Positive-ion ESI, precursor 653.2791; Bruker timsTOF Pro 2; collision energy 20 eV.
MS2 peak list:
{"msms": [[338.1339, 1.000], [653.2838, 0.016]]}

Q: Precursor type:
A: [2M+Na]+
Q: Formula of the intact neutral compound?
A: C16H20F3NO2
